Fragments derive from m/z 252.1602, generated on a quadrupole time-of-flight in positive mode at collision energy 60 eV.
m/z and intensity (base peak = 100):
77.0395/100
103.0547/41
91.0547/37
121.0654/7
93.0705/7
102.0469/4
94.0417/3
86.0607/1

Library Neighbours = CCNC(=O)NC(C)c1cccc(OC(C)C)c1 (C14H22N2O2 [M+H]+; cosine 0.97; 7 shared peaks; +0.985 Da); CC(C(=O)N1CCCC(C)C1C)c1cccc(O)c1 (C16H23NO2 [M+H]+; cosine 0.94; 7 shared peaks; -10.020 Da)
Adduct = [M+H]+
Candidate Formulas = C14H21NO3 (+3.1 ppm), C12H23F2NS (+4.0 ppm), C9H22ClN5O (+6.5 ppm), C7H18FN7O2 (+9.2 ppm); 8 CHNOPSFCl formulas within 10 ppm
Formula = C14H21NO3
Fragments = 121.0654 C8H9O+, 103.0547 C8H7+, 93.0705 C7H9+, 91.0547 C7H7+, 77.0395 C6H5+
Smiles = CCN(CCCC(=O)O)C(C)c1cccc(O)c1
